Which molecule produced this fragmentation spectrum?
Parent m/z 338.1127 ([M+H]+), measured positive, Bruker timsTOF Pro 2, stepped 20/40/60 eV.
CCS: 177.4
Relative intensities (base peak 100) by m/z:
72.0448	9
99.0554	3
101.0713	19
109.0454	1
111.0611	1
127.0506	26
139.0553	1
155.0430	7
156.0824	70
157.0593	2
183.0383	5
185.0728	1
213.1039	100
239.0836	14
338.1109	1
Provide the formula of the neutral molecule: C13H15F4N3O3. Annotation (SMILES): O=C(CNC(=O)NCCOc1ccc(F)cc1)NCC(F)(F)F.
